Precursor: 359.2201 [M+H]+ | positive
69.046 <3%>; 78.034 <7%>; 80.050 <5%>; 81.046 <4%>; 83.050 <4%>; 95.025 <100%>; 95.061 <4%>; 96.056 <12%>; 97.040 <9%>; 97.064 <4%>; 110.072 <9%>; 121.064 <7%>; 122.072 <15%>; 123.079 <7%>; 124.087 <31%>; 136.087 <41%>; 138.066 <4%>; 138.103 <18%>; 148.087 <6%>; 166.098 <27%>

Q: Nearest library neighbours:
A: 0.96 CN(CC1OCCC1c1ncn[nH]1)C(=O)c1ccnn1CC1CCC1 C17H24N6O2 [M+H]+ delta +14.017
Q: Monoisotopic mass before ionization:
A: 358.2117
Q: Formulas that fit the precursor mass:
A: C18H26N6O2 (+3.1 ppm), C22H30O4 (-4.4 ppm), C10H30N8O4S (+4.9 ppm), C26H27F (+8.8 ppm); 40 CHNOPSFCl formulas within 10 ppm
Q: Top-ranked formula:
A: C18H26N6O2
Q: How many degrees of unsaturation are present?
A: 9
Q: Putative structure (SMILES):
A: C1CC(c2nc(C)n[nH]2)C(CN(C)C(=O)c2ccnn2CC2CCC2)O1
Q: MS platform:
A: Bruker timsTOF Pro 2
Q: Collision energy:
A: 60 eV
Q: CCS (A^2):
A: 188.4
